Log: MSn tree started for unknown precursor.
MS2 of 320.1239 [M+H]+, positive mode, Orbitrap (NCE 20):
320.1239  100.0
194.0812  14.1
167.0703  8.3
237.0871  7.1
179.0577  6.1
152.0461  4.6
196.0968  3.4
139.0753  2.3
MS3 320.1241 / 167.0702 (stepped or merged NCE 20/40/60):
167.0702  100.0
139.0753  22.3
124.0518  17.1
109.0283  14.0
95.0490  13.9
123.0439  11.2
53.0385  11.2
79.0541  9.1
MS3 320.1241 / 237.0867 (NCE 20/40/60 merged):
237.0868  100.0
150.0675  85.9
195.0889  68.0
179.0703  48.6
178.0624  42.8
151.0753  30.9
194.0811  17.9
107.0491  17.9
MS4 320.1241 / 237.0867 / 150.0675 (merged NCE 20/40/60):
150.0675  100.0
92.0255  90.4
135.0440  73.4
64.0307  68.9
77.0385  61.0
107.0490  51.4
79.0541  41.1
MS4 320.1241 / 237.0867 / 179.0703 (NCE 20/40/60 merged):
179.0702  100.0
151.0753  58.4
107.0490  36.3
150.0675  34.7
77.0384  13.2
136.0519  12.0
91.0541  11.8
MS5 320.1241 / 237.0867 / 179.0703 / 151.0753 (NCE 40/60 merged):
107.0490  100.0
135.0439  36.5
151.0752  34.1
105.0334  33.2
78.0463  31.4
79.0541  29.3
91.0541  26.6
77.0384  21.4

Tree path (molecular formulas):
C15H18N3O5+, minus C6H7N3O2 gives C9H11O3+
C15H18N3O5+, minus C4H5NO gives C11H13N2O4+, minus C2H3N2O2 gives C9H10O2+
C15H18N3O5+, minus C4H5NO gives C11H13N2O4+, minus CH2N2O gives C10H11O3+, minus CO gives C9H11O2+
- Suggest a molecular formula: C15H17N3O5
- Propose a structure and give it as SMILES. COc1cc(OC)c(OC)cc1C=NNC(=O)c1cc(C)on1
